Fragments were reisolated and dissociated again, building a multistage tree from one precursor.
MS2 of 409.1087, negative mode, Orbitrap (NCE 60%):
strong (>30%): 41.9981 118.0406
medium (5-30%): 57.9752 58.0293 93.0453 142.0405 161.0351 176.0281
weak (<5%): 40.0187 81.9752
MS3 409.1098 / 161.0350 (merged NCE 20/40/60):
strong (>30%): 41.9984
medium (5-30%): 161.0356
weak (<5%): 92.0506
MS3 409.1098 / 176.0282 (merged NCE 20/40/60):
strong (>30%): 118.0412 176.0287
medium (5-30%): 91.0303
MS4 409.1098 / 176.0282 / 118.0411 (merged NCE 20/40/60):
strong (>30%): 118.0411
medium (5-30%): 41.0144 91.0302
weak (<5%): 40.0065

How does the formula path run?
C19H17N6O3S-, minus C11H12N4OS gives C8H5N2O2-
C19H17N6O3S-, minus C11H11N3O3 gives C8H6N3S-, minus C2H2S gives C6H4N3-
Precursor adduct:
[M-H]-
Empirical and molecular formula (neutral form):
C19H18N6O3S
Q: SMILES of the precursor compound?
n1ccccc1Nc1nc(C(=O)Nc2ccc(C(=O)NCCC(N)=O)cc2)cs1
